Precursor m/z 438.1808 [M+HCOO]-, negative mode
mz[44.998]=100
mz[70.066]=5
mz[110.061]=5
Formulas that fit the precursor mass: C19H20FN9 (+0.1 ppm), C20H28ClN3O3 (+1.7 ppm), C16H26F3N5OS (+4.0 ppm); 39 CHNOPSFCl formulas within 5 ppm
Best-fit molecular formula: C20H28ClN3O3
Precursor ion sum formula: C21H29ClN3O5-
RDBE: 8
Which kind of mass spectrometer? Orbitrap ID-X
CE: NCE 60
